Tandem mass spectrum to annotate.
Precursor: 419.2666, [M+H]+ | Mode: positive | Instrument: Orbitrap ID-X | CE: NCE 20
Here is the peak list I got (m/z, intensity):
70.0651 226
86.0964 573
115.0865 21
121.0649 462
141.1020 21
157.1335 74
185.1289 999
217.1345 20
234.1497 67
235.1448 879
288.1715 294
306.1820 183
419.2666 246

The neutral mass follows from [M+H]+ as 419.2666 - 1.0073 = 418.2593 Da.
Candidates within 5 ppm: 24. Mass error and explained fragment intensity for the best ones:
C20H39N2O5P -0.8 ppm, 75%
C15H34N10O2S +1.5 ppm, 99%
C22H34N4O4 +3.2 ppm, 100%
The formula C22H34N4O4 best accounts for the observed fragments, at +3.2 ppm and RDBE 8.
Explained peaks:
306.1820 C16H24N3O3+, loss of C6H11NO
288.1715 C16H22N3O2+, loss of C6H13NO2
235.1448 C13H19N2O2+, loss of C9H16N2O2
185.1289 C9H17N2O2+, loss of C13H18N2O2
121.0649 C8H9O+, loss of C14H26N4O3
86.0964 C5H12N+, loss of C17H23N3O4
70.0651 C4H8N+, loss of C18H27N3O4; pyrrolinium (proline/pyrrolidine immonium)
Note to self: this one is CC=CC=CC=CC(=O)N(C)C(C(=O)NC(C)C(=O)N1CCCC1C(N)=O)C(C)C, C22H34N4O4.
